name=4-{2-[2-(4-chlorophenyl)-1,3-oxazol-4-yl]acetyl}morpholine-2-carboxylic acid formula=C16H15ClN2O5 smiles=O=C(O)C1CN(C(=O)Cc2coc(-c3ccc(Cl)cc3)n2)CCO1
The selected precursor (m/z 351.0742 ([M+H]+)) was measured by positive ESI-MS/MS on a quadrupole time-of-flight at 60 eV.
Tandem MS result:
'137.016': 100;
'102.047': 41;
'138.994': 21;
'111.000': 19 <C6H4Cl+>;
'86.061': 16 <C4H8NO+>;
'101.039': 13;
'164.027': 11 <C9H7ClN+>;
'75.024': 5 <C6H3+>;
'129.046': 3
CCS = 179.8
